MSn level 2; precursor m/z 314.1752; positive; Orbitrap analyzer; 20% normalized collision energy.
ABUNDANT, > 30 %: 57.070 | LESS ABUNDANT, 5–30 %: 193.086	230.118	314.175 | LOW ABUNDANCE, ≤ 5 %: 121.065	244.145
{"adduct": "[M+H]+", "candidate_formulas": "C19H23NO3 (+0.4 ppm), C11H25ClFN5O2 (-0.5 ppm), C14H26F3NOS (-2.5 ppm), C16H24FNO4 (-3.2 ppm); 14 CHNOPSFCl formulas within 5 ppm", "formula": "C19H23NO3", "fragments": "230.118 C14H16NO2+; 57.070 C4H9+", "smiles": "CC(C)(C)C(=O)Nc1ccccc1OCCOc1ccccc1", "name": "2,2-dimethyl-N-[2-(2-phenoxyethoxy)phenyl]propanamide"}
